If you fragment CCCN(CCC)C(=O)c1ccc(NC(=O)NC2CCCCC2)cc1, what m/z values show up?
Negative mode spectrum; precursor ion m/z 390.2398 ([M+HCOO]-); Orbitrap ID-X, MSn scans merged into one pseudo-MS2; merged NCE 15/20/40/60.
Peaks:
41.9984 21.9 "CNO-"
44.9977 16.6
91.0427 18.9 "C6H5N-"
119.0376 12.8 "C7H5NO-"
147.0564 48.8 "C8H7N2O-"
176.0954 15.6 "C10H12N2O-"
219.1501 100.0 "C13H19N2O-"
344.2344 25.5 "C20H30N3O2-"
